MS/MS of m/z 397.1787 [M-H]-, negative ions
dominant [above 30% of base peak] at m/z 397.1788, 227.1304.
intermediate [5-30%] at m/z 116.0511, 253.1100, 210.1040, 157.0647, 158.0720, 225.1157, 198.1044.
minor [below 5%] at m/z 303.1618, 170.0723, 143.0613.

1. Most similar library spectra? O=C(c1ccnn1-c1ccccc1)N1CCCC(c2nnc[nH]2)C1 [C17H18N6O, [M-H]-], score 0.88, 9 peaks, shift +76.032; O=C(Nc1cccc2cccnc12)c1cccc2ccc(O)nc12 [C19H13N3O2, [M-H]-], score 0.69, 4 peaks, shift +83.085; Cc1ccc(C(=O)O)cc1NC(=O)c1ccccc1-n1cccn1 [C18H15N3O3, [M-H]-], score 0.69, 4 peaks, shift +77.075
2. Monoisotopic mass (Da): 398.1855
3. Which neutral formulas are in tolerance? C23H22N6O (+1.2 ppm), C13H31N6O4PS (-1.3 ppm), C22H26F4O2 (-2.3 ppm), C13H28F2N8S2 (+3.4 ppm), C20H28F2N2O2S (+5.1 ppm); 92 CHNOPSFCl formulas within 10 ppm
4. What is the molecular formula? C23H22N6O
5. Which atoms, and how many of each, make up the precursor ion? C23H21N6O-
6. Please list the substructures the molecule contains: amide, benzene ring, piperidine, pyrazole
7. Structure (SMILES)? O=C(c1ccnn1-c1ccccc1)N1CCCC(c2n[nH]c(-c3ccccc3)n2)C1
8. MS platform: Bruker timsTOF Pro 2
9. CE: 40 eV
10. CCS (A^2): 198.7
